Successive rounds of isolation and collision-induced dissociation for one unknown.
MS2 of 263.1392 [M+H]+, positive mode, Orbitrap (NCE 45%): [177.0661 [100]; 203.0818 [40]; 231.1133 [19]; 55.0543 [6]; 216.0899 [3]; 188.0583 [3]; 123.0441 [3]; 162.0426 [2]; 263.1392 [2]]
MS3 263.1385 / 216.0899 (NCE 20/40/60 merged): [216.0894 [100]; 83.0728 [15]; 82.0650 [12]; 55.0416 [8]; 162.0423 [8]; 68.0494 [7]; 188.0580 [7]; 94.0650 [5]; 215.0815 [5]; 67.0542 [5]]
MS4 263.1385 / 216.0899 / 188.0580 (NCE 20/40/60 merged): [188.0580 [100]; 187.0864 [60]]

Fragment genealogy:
C14H19N2O3+, minus C2H7O gives C12H12N2O2+, minus C2H4 gives C10H8N2O2+
Q: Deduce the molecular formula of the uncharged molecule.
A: C14H18N2O3
Q: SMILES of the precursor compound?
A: COc1ccc2oc(N3CCC(OC)CC3)nc2c1
